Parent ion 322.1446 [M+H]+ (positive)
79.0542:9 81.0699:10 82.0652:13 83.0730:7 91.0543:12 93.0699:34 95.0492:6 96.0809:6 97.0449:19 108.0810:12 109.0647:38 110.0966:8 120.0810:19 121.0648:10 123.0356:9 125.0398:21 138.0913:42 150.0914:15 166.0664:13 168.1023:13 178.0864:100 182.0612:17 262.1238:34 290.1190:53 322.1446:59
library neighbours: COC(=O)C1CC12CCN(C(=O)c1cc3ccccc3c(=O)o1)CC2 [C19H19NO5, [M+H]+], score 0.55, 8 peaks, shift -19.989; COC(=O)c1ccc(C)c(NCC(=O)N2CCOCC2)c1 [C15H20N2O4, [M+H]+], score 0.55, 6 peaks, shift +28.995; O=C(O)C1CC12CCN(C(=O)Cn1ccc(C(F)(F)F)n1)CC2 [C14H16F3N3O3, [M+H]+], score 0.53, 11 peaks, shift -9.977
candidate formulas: C13H25ClN3O2P (+0.1 ppm), C17H20FNO4 (-1.0 ppm), C9H22ClF2N5O3 (-1.9 ppm), C14H21F2NO5 (-4.5 ppm), C10H17F6N5 (-4.6 ppm); 21 CHNOPSFCl formulas within 5 ppm
formula: C17H20FNO4
smiles: COC(=O)C1CC12CCN(C(=O)COc1ccc(F)cc1)CC2
instrument: Orbitrap ID-X
collision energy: stepped or merged NCE 20/30/60
